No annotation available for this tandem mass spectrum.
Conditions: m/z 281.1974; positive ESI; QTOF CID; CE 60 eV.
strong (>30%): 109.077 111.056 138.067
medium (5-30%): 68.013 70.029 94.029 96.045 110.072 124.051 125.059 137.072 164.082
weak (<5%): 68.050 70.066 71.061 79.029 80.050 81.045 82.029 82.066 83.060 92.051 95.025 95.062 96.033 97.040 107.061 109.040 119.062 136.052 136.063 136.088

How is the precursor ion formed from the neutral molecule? [M+H]+
Monoisotopic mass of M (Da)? 280.1899
What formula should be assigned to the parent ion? C14H25N4O2+
Give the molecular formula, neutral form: C14H24N4O2
Which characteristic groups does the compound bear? alcohol, tertiary amine, aniline nitrogen, piperazine, pyrimidine
2D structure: CCOc1cc(N2CCN(C(CC)CO)CC2)ncn1
